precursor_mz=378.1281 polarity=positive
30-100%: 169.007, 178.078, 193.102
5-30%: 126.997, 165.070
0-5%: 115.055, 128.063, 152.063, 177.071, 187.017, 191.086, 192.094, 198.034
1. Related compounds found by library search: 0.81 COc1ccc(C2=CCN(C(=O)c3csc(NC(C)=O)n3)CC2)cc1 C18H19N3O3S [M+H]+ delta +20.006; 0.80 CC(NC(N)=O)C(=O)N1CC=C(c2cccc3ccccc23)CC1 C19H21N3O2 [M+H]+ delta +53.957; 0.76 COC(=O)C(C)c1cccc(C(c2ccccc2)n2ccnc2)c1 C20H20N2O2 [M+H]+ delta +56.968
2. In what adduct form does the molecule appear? [M+H]+
3. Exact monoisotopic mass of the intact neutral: 377.1198
4. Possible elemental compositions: C13H21ClFN7OS (+2.0 ppm), C21H19N3O2S (+2.7 ppm), C16H17F2N7S (-6.9 ppm), C15H24ClN3O4S (+8.5 ppm); 115 CHNOPSFCl formulas within 10 ppm
5. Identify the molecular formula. C21H19N3O2S
6. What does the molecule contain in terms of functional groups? amide; benzene ring; thiazole
7. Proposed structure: CC(=O)Nc1nc(C(=O)N2CC=C(c3cccc4ccccc34)CC2)cs1
8. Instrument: Bruker timsTOF Pro 2
9. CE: 40 eV
10. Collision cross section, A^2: 194.6
